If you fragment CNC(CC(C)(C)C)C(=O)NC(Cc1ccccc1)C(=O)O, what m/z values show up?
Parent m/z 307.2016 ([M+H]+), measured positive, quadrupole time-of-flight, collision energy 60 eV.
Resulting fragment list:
x=77.0386 y=80 [C6H5+]; x=91.0541 y=77 [C7H7+]; x=93.0662 y=129;
x=93.0722 y=80 [C7H9+]; x=103.0542 y=513 [C8H7+]; x=107.0514 y=106 [C7H7O+];
x=114.1281 y=1000 [C7H16N+]; x=120.0814 y=854 [C8H10N+]; x=149.0499 y=172
